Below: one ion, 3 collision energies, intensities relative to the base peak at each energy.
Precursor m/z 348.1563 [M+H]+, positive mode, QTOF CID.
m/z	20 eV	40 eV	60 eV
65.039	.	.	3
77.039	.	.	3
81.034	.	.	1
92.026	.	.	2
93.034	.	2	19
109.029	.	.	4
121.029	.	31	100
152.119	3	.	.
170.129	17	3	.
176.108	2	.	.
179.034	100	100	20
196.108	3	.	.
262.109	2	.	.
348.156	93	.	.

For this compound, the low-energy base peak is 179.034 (C9H7O4+) and the high-energy base peak is 121.029 (C7H5O2+).
Major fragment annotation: 179.034 C9H7O4+, 170.129 C8H16N3O+, 121.029 C7H5O2+, 93.034 C6H5O+. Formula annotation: C17H21N3O5. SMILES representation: O=C(O)COc1ccc(C(=O)N2CCCC(N3CCNC3=O)C2)cc1.
